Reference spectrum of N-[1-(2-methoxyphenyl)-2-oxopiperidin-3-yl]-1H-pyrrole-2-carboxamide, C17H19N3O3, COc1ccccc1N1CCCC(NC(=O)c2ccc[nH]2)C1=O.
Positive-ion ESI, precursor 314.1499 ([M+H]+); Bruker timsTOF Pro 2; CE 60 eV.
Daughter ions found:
70.0653/599 94.0289/790 120.0447/304 133.0522/882 146.0602/195 160.0761/509 161.0839/538 176.1079/999
Ion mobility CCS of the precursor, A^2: 172.7
